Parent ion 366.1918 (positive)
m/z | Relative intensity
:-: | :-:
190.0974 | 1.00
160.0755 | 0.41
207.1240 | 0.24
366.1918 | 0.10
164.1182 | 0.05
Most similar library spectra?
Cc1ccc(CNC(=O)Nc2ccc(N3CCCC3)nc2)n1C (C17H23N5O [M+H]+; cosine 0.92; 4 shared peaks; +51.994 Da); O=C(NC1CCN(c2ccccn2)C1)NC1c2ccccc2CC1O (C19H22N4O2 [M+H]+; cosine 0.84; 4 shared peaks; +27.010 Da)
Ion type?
[M+H]+
Provide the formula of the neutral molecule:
C20H23N5O2
Exercise: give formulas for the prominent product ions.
207.1240 C10H15N4O+; 190.0974 C10H12N3O+; 164.1182 C9H14N3+; 160.0755 C10H10NO+
What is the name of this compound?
3-(5-oxo-1-phenylpyrrolidin-3-yl)-1-[6-(pyrrolidin-1-yl)pyridin-3-yl]urea
Structure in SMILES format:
O=C(Nc1ccc(N2CCCC2)nc1)NC1CC(=O)N(c2ccccc2)C1
Instrument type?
Orbitrap ID-X
Which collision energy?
NCE 30
